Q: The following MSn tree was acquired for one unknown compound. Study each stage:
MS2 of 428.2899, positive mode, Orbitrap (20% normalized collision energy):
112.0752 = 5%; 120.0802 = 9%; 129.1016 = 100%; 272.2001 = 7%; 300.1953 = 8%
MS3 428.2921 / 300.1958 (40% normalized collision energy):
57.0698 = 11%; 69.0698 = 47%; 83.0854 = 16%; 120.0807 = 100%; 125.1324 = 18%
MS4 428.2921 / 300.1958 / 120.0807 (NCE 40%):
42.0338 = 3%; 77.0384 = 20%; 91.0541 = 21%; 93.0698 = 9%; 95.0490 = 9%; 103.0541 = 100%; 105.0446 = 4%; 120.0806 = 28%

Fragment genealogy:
C25H38N3O3+, minus C6H12N2O gives C19H26NO2+, minus C11H16O2 gives C8H10N+
Question: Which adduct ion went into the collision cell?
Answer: [M+H]+
Question: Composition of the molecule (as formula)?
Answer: C25H37N3O3
Question: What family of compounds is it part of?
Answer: Carboxylic acids and derivatives
Question: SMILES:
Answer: CC(C)C1CCC(C(=O)NC(Cc2ccccc2)C(=O)N2CCC(C(N)=O)CC2)CC1
